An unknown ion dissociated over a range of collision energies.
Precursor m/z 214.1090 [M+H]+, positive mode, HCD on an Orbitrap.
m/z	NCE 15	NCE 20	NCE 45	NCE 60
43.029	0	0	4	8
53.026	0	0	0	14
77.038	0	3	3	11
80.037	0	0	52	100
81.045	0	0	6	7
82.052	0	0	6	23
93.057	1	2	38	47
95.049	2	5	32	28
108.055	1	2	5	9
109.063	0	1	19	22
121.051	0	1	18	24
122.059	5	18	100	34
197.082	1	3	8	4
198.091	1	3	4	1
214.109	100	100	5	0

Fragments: 122.059 C5H6N4+; 121.051 C5H5N4+; 109.063 C5H7N3+; 77.038 C6H5+
Formula: C11H11N5
Class: Pyridines and derivatives / Aminopyridines and derivatives
Smiles: Nc1ccc(N=Nc2ccccc2)c(N)n1
Name: phenazopyridine
